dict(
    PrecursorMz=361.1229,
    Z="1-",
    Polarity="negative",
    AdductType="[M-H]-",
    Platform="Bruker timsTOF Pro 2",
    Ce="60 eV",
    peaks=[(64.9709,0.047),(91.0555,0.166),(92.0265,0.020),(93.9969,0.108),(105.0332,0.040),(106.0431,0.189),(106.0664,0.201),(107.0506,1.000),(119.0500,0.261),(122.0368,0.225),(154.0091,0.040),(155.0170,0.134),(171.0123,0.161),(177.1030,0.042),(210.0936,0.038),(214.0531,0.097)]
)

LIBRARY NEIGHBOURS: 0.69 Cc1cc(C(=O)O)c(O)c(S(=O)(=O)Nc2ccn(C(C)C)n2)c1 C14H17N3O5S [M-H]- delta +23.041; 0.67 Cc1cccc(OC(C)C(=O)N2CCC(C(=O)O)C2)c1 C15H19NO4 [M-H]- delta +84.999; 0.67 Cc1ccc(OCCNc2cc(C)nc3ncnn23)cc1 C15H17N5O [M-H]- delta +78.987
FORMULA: C18H22N2O4S
FRAGMENTS: 119.0500 C8H7O-; 107.0506 C7H7O-; 106.0664 C7H8N-
GROUPS: amide, methoxy, sulfonamide, benzene ring
NAME: 2-(N-methyl-2-methoxy-5-methylbenzenesulfonamido)-N-(4-methylphenyl)acetamide
SMILES: COc1ccc(C)cc1S(=O)(=O)N(C)CC(=O)Nc1ccc(C)cc1
